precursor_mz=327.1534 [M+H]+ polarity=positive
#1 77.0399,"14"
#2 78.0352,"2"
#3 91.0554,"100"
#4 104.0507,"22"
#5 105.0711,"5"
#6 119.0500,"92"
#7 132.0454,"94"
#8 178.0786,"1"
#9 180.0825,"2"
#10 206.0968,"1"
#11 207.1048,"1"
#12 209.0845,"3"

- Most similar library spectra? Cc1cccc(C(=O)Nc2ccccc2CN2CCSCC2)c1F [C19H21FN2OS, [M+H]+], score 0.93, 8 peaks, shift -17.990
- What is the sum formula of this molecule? C19H22N2OS
- Note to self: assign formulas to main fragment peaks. 132.0454 C8H6NO+; 119.0500 C8H7O+; 104.0507 C7H6N+; 91.0554 C7H7+; 77.0399 C6H5+
- Which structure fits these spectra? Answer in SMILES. Cc1ccc(C(=O)Nc2ccccc2CN2CCSCC2)cc1
- Instrument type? Bruker timsTOF Pro 2
- Energy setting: 60 eV
- CCS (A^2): 179.3
